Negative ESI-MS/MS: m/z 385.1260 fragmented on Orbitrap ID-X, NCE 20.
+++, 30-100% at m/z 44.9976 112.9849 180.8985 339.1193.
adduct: [M+HCOO]-
neutral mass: 340.1279
formula: C16H24N2O2S2
fragments: 339.1193 C16H23N2O2S2-
neutral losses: CH2O2 (formic acid from the adduct) to 339.1193
smiles: Cc1csc(C(=O)NCC2(N3CCSCC3)CCOCC2)c1
